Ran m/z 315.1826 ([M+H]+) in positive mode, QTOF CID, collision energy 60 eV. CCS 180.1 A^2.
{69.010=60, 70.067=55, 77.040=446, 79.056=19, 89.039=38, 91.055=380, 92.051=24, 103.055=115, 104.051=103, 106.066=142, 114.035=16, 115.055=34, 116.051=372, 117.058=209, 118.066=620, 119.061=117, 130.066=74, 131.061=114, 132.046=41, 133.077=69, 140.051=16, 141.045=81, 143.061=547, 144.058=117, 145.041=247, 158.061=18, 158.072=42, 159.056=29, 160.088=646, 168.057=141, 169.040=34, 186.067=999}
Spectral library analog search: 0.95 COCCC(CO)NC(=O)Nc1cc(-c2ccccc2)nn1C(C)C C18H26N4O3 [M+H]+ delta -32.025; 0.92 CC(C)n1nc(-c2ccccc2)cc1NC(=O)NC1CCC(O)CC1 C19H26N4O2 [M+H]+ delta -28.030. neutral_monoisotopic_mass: 314.1743. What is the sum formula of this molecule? C17H22N4O2. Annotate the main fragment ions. 186.067 C10H8N3O+, 168.057 C10H6N3+, 160.088 C9H10N3+, 143.061 C9H7N2+, 77.040 C6H5+. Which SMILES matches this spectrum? CC(C)n1nc(-c2ccccc2)cc1NC(=O)NC1(CO)CC1.
